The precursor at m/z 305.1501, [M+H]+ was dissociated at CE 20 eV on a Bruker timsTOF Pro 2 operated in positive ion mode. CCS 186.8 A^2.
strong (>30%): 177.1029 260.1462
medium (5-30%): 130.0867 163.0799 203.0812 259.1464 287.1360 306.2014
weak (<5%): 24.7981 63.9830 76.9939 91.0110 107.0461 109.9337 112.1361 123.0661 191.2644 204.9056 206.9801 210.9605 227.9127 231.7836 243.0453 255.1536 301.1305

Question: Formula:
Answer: C16H20N2O4
Question: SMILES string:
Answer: CC(C)(CC(=O)Nc1cccc(N2CCCC2=O)c1)C(=O)O
